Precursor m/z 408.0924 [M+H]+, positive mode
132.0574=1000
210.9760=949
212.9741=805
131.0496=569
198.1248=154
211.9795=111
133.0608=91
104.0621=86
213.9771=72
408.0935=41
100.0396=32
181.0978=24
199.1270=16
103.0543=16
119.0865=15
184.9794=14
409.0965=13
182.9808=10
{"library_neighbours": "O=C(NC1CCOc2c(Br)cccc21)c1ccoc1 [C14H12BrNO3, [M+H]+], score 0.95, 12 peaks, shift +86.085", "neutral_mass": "407.0845", "formula": "C18H22BrN3O3", "fragments": "210.9760 C9H8BrO+, 132.0574 C7H6N3+, 131.0496 C9H7O+", "groups": "amide; benzene ring; aryl bromide", "smiles": "CC(C)(C)c1noc(CCC(=O)NC2CCOc3c(Br)cccc32)n1", "instrument": "Bruker timsTOF Pro 2", "collision_energy": "stepped 20/40/60 eV", "ccs": "197.3"}
